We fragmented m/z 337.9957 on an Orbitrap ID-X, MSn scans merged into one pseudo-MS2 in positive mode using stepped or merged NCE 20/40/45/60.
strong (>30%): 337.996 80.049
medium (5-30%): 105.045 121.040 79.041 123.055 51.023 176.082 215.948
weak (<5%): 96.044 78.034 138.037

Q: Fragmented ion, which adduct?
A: [M+H]+
Q: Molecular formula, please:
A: C13H12BrN3OS
Q: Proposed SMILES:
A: CCC(=NNC(=O)c1cccnc1)c1ccc(Br)s1
